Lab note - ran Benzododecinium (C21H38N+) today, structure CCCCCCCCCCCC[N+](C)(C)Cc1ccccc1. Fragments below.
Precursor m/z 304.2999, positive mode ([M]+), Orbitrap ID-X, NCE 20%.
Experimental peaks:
58.0650	5
91.0541	19
212.2377	17
304.3010	100
